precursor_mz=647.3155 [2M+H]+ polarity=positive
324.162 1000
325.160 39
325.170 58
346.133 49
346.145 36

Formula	C17H22FNO4
Instrument	Bruker timsTOF Pro 2
Collision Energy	20 eV
Ccs	233.3
